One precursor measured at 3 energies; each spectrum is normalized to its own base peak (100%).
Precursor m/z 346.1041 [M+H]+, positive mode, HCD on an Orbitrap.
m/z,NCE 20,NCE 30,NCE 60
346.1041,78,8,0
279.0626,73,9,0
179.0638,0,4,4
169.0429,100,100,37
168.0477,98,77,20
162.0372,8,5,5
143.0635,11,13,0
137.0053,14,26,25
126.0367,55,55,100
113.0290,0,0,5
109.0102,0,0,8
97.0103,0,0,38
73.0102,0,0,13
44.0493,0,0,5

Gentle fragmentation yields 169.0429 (C7H9N2OS+) as the main ion, while stronger fragmentation makes 126.0367 (C6H8NS+) the main ion.
{"fragments": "279.0626 C13H15N2OS2+; 169.0429 C7H9N2OS+; 168.0477 C8H10NOS+; 143.0635 C6H11N2S+; 137.0053 C7H5OS+; 126.0367 C6H8NS+; 97.0103 C5H5S+", "formula": "C17H19N3OS2", "smiles": "Cc1csc(CCNC(=O)CC(c2ccsc2)n2cccc2)n1", "name": "EiM08-39271"}
